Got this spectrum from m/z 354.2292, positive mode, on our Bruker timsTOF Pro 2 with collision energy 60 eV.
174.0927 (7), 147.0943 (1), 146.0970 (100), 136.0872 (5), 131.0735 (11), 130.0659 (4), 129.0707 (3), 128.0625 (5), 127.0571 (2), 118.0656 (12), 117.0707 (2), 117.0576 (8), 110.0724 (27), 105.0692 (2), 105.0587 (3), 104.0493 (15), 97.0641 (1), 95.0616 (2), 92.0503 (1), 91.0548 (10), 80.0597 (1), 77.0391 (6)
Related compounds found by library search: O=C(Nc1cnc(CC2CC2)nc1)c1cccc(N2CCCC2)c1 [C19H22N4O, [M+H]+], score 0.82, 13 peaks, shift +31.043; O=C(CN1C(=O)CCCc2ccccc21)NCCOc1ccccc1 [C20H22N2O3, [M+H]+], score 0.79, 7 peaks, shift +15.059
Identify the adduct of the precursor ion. [M+H]+
Exact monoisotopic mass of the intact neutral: 353.2216
Top-ranked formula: C20H27N5O
Proposed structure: Cn1ccnc1N1CCC(NC(=O)c2cccc(N3CCCC3)c2)CC1
